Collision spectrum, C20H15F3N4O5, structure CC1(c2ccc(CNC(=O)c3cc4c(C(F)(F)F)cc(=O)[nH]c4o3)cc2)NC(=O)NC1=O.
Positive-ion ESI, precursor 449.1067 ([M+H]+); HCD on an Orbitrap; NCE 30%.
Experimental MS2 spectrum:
strong (>30%): 160.076 [C10H10NO+] 203.081 [C11H11N2O2+]
medium (5-30%): 132.081 [C9H10N+] 186.055 [C11H8NO2+] 230.006 [C9H3F3NO3+]
weak (<5%): 361.079 [C18H12F3N2O3+]
